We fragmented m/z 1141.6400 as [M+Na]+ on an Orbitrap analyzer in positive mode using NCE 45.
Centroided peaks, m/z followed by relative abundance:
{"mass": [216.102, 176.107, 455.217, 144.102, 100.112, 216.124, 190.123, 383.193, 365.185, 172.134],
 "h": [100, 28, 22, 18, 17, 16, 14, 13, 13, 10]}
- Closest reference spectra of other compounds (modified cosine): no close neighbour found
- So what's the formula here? C60H90N6O14
- What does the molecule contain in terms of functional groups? lactone, lactam, aniline nitrogen, benzene ring, morpholine
- SMILES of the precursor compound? CC(C)CC1C(=O)OC(Cc2ccc(N3CCOCC3)cc2)C(=O)N(C)C(CC(C)C)C(=O)OC(C)C(=O)N(C)C(CC(C)C)C(=O)OC(Cc2ccc(N3CCOCC3)cc2)C(=O)N(C)C(CC(C)C)C(=O)OC(C)C(=O)N1C
- What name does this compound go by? Emodepside
